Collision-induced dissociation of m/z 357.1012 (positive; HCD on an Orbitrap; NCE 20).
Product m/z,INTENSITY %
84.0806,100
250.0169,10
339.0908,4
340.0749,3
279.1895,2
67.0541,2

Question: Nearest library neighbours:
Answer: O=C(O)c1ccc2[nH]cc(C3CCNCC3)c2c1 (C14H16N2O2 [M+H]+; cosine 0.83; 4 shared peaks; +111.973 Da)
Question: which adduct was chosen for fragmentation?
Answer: [M+H]+
Question: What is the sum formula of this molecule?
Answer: C17H16N4O3S
Question: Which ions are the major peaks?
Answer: 339.0908 C17H15N4O2S+; 84.0806 C5H10N+
Question: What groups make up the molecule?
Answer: primary amine; benzene ring; thiazole
Question: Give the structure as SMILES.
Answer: c1c(-c2nc(-c3nc(C4(N)CCCC4)no3)cs2)ccc2c1OCO2
